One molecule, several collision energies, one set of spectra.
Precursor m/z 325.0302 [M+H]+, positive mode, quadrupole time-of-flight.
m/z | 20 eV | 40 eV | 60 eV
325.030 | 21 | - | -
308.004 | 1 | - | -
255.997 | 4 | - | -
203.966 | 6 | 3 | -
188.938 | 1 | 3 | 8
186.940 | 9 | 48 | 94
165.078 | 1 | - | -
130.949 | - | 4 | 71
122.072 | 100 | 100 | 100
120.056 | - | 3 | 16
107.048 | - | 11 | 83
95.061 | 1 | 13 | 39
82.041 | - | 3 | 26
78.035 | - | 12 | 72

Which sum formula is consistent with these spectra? C12H13BrN4O2. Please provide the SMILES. Cc1cc(Br)oc1C(=O)NC1(c2nnc[nH]2)CCC1.
